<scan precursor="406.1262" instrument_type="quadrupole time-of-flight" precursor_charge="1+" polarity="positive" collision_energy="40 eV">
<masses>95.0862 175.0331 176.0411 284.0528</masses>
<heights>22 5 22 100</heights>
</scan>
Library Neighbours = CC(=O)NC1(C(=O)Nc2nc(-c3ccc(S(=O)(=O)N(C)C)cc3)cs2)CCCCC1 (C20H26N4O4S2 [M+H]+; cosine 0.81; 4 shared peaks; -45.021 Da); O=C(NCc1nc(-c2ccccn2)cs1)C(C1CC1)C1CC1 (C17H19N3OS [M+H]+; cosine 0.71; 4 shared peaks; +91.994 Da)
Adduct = [M+H]+
Candidate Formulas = C17H24ClNO8 (-0.3 ppm), C19H23N3O3S2 (+2.1 ppm), C12H28N3O6PS2 (+7.9 ppm); 158 CHNOPSFCl formulas within 10 ppm
Formula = C19H23N3O3S2
Fragments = 176.0411 C9H8N2S+, 175.0331 C9H7N2S+, 95.0862 C7H11+
Groups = amide, sulfonamide, benzene ring, thiazole
Name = N-{4-[4-(dimethylsulfamoyl)phenyl]-1,3-thiazol-2-yl}bicyclo[2.2.1]heptane-2-carboxamide
Smiles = CN(C)S(=O)(=O)c1ccc(-c2csc(NC(=O)C3CC4CCC3C4)n2)cc1
